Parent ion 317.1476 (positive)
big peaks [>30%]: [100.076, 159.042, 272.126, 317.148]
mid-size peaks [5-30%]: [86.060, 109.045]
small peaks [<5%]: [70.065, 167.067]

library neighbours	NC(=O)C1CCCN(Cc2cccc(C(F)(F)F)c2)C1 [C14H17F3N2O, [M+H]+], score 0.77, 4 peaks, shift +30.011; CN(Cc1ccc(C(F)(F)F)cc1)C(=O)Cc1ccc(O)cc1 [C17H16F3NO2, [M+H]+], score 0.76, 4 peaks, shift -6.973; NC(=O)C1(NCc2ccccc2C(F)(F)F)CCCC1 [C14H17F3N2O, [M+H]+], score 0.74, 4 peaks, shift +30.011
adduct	[M+H]+
formula	C15H19F3N2O2
fragments	272.126 C14H17F3NO+; 159.042 C8H6F3+; 109.045 C7H6F+; 100.076 C5H10NO+; 86.060 C4H8NO+
groups	amide; tertiary amine; benzene ring; morpholine; trifluoromethyl
smiles	NC(=O)C1CN(CCCc2ccc(C(F)(F)F)cc2)CCO1
instrument	Bruker timsTOF Pro 2
collision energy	stepped 20/40/60 eV
ccs	163.5
